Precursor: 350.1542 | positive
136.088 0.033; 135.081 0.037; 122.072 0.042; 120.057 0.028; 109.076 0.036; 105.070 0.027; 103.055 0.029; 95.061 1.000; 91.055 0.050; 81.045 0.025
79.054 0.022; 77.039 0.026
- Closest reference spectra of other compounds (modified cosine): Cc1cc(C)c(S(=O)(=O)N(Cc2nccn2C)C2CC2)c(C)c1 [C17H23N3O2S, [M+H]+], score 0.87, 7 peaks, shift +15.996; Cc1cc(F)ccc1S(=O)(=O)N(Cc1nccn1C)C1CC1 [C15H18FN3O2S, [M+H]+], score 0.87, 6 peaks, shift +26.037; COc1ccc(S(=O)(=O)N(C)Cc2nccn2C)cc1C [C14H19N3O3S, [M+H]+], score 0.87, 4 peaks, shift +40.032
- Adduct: [M+H]+
- Candidate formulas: C17H23N3O3S (+2.6 ppm), C14H19N7O4 (-8.4 ppm), C15H22F3N3OS (+9.6 ppm); 61 CHNOPSFCl formulas within 10 ppm
- What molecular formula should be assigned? C17H23N3O3S
- Diagnostic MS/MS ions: 77.039 = phenyl
- Propose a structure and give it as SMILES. O(C)c1cc(C)c(S(=O)(=O)N(Cc2nccn2C)C2CC2)cc1C
- MS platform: Bruker timsTOF Pro 2
- Which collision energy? 60 eV
- Collision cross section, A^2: 181.4
